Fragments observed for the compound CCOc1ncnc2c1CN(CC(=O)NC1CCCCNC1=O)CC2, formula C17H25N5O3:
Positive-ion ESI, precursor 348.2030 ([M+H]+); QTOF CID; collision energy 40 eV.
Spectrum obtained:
BIG PEAKS: [164.083	192.114]
MID-SIZE PEAKS: [123.056	135.056	151.088]
SMALL PEAKS: [92.050	137.072	141.103	163.088]
